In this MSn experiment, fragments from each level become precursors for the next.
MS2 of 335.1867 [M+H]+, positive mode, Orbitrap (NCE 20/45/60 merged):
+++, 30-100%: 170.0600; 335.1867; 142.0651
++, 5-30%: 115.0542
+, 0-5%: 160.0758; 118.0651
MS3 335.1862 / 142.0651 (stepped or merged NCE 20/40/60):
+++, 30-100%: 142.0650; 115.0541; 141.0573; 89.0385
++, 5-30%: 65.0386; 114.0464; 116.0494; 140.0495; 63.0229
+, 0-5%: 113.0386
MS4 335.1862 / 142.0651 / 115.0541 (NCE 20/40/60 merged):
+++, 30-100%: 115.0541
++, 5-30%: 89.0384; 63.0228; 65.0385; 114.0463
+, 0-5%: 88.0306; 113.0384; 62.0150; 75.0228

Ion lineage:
C20H23N4O+, minus C10H15N3O gives C10H8N+, minus CHN gives C9H7+
formula	C20H22N4O
smiles	Cn1cncc1C1CCN(C(=O)c2ccc(-n3cccc3)cc2)CC1
